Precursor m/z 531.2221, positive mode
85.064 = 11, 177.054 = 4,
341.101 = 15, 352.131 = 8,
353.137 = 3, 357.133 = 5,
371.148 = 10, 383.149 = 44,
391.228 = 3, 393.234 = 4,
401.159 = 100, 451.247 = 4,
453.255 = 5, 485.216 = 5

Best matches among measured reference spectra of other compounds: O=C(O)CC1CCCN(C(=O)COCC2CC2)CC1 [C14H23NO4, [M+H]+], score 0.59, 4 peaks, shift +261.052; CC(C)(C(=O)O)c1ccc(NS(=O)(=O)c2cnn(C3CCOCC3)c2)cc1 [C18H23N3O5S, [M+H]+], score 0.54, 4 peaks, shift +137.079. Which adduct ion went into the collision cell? [M+H]+. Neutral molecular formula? C28H34O10. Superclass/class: Phenylpropanoids and polyketides > Tannins. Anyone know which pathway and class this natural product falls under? Shikimates and Phenylpropanoids / Lignans. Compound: Gomisin D. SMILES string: COc1cc2c(c(OC)c1OC)-c1c3cc4c(c1OCC(C)C(C)(O)C(=O)OC2C(C)(O)C(C)C3)OCO4. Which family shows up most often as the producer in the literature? Schisandraceae. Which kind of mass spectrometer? Orbitrap ID-X. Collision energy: NCE 20%.
